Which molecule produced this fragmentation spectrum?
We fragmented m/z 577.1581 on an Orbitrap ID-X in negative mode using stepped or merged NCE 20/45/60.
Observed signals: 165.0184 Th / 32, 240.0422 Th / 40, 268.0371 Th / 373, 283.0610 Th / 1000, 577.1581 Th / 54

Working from [M-H]-: M = 577.1581 + 1.0073 = 578.1654 Da.
Candidates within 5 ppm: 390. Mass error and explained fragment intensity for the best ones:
C34H24F2N2O5 +0.1 ppm, 100%
C25H26F3N6O5P -0.1 ppm, 100%
C27H30O14 +3.1 ppm, 100%
Fragment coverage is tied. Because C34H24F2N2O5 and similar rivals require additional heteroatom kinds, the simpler C27H30O14 is chosen (+3.1 ppm; RDBE 13).
Can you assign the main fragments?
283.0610 C16H11O5-, loss of C11H18O9
268.0371 C15H8O5-, loss of C12H21O9
240.0422 C14H8O4-, loss of C13H21O10
The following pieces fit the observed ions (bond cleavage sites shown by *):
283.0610 *Oc1cc(OC)cc2oc(-c3ccc(O)cc3)cc(=O)c12
268.0371 *Oc1cc(O*)c2c(=O)cc(-c3ccc(O)cc3)oc2c1
What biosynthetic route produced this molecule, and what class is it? Shikimates and Phenylpropanoids / Flavonoids
Taken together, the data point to Yuankanin (C27H30O14; COc1cc(OC2OC(COC3OCC(O)C(O)C3O)C(O)C(O)C2O)c2c(=O)cc(-c3ccc(O)cc3)oc2c1).
